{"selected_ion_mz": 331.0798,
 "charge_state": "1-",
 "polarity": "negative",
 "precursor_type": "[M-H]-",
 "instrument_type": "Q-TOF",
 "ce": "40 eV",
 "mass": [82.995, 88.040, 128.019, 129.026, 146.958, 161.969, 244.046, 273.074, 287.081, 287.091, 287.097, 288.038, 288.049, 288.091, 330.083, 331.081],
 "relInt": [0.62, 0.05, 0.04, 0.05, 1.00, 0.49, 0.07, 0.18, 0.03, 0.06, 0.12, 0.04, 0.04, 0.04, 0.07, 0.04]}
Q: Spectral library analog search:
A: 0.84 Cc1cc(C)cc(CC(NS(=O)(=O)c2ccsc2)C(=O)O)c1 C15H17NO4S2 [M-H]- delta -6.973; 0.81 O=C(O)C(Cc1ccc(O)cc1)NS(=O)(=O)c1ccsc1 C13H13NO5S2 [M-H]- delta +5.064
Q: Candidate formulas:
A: C13H20N2O4S2 (+1.9 ppm), C12H25ClO4S2 (-3.6 ppm), C8H16Cl2F2N8 (+8.3 ppm); 87 CHNOPSFCl formulas within 10 ppm
Q: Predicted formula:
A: C13H20N2O4S2
Q: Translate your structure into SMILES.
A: CN(CC(=O)O)C1CCCN(S(=O)(=O)c2cccs2)CC1
Q: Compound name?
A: 2-{methyl[1-(thiophene-2-sulfonyl)azepan-4-yl]amino}acetic acid
